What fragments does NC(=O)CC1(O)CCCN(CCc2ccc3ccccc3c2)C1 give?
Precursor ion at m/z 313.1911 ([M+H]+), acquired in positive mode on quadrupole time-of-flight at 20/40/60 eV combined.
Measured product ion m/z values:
         m/z     height %
=========================
     115.055            9
     127.055            9
     128.063            8
     129.070           10
     153.071           25
     154.078           14
     155.087          100
     171.114            4
     250.160           16
     295.181           44
     313.191           94
